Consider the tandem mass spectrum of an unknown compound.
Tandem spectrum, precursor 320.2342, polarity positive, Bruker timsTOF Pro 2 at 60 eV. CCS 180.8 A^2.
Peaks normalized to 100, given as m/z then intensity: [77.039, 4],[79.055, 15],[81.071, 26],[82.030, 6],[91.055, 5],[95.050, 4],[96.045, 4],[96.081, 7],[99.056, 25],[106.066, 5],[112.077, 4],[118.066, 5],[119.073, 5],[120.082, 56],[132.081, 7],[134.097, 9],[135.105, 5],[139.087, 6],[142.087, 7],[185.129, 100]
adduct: [M+H]+
neutral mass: 319.2260
precursor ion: C18H30N3O2+
fragments: 185.129 C9H17N2O2+; 120.082 C8H10N+; 99.056 C4H7N2O+; 81.071 C6H9+; 79.055 C6H7+
formula: C18H29N3O2
rdbe: 6
groups: alcohol; aniline nitrogen; urea; benzene ring; pyrrolidine
smiles: CCN(CCNC(=O)N1CC(C)C(CO)C1)c1ccccc1C
